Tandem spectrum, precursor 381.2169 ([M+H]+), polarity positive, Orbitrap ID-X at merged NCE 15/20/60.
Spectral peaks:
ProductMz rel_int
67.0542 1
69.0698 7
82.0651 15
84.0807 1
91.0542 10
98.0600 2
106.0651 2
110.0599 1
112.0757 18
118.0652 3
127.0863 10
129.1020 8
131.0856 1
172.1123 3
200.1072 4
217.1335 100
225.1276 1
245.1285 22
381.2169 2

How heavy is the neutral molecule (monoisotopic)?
380.2100
Elemental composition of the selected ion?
C23H29N2O3+
Key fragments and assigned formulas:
245.1285 C14H17N2O2+; 217.1335 C13H17N2O+; 112.0757 C6H10NO+
Deduce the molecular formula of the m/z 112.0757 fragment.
C6H10NO+
Loss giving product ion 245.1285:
C9H12O
Hallmark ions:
91.0542 = benzyl/tropylium
Elemental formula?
C23H28N2O3
double_bond_equivalents:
11
functional_groups:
amide; benzene ring; piperidine
Structure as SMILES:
CC(C)c1cccc(OC(C(=O)N2CCC(C(N)=O)CC2)c2ccccc2)c1
